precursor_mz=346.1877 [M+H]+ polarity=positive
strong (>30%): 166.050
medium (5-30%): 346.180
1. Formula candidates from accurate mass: C17H23N5O3 (+1.0 ppm), C10H29ClN7O2P (-1.3 ppm), C15H25F2N5S (+1.6 ppm), C12H24ClN9O (+3.4 ppm), C14H30ClF2N3S (-3.7 ppm); 19 CHNOPSFCl formulas within 5 ppm
2. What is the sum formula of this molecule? C17H23N5O3
3. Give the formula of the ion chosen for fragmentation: C17H24N5O3+
4. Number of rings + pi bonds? 9
5. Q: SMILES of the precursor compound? CCc1nc(C2CCN(C(=O)c3ccc(OC)nc3OC)CC2)n[nH]1
6. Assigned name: 3-[4-(5-ETHYL-4H-1,2,4-TRIAZOL-3-YL)PIPERIDINE-1-CARBONYL]-2,6-DIMETHOXYPYRIDINE
7. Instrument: Orbitrap ID-X
8. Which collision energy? NCE 30
